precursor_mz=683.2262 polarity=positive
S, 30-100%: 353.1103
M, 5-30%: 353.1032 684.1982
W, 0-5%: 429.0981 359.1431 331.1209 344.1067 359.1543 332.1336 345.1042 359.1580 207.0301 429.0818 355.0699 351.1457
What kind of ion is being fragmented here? [2M+Na]+
Composition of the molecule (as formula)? C15H17F3N2O3
Which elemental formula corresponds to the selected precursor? C30H34F6N4NaO6+
Instrument: Bruker timsTOF Pro 2
Collision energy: 20 eV
CCS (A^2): 241.4
